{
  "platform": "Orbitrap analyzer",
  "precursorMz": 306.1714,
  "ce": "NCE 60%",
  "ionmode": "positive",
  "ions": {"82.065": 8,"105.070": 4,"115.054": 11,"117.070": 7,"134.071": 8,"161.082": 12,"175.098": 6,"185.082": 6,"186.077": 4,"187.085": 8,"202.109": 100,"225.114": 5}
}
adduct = [M+H]+
formula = C18H19N5
rdbe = 12
groups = aniline nitrogen, benzene ring, pyrazole
smiles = Cc1cc(C)n(-c2nccnc2N2CCc3ccccc3C2)n1
